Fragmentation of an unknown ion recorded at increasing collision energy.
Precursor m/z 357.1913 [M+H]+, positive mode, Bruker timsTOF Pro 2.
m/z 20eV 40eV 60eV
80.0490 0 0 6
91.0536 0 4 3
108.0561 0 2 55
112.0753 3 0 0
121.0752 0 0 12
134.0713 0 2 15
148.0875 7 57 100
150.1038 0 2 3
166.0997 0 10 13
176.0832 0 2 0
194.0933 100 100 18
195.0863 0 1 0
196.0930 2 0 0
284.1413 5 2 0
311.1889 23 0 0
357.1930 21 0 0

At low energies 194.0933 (C9H12N3O2+) dominates the spectrum; 148.0875 (C8H10N3+) does so at high energies.
1. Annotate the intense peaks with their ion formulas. 311.1889 C18H23N4O+, 194.0933 C9H12N3O2+, 166.0997 C8H12N3O+, 148.0875 C8H10N3+, 134.0713 C7H8N3+, 108.0561 C5H6N3+
2. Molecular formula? C19H24N4O3
3. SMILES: CCN(Cc1ccccc1)C(=O)C1CCC(C(=O)O)N1c1cnn(C)c1
4. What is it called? 5-[benzyl(ethyl)carbamoyl]-1-(1-methyl-1H-pyrazol-4-yl)pyrrolidine-2-carboxylic acid
